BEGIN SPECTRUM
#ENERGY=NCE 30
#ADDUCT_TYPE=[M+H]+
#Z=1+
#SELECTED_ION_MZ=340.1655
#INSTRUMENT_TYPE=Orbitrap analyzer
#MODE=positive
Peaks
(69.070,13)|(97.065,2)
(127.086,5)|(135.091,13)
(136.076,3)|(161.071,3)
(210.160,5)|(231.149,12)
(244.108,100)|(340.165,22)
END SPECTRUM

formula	C19H21N3O3
smiles	C1CCCC1C(=O)N1CCc2ccc(NC(=O)c3cnoc3C)cc21
